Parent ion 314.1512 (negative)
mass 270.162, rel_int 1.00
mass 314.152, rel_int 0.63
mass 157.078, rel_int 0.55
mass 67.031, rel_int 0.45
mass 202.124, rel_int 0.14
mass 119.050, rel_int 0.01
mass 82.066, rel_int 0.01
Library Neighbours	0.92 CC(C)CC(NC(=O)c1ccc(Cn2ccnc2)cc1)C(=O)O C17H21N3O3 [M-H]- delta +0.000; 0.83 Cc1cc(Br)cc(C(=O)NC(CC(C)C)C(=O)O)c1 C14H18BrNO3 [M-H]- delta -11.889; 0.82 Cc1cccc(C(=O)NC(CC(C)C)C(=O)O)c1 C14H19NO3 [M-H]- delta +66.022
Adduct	[M-H]-
Neutral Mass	315.1583
Formula	C17H21N3O3
Groups	carboxylic acid, amide, benzene ring, pyrazole
Smiles	CCC(C)C(NC(=O)c1ccc(Cn2cccn2)cc1)C(=O)O
Instrument	Bruker timsTOF Pro 2
Collision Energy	20/40/60 eV combined
Ccs	187.2
